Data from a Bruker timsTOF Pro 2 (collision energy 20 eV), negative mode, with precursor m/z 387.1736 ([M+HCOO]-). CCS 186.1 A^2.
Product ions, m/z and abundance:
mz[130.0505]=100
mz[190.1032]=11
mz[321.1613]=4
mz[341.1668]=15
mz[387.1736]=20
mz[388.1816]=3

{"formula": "C17H24F2N2O3", "smiles": "COCC(O)CNC(=O)NCC1(c2ccc(F)cc2F)CCCC1"}
